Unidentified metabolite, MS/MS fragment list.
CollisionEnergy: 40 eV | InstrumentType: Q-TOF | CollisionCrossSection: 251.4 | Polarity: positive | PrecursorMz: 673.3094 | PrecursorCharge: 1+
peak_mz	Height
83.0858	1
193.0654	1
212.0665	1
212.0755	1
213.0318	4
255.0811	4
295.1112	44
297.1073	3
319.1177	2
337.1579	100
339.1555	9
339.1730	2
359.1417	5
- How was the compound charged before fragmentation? [2M+H]+
- State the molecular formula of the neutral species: C17H24N2O3S
- Which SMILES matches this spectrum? CC(C)NS(=O)(=O)c1cccc(CNC(=O)CC2C=CCC2)c1
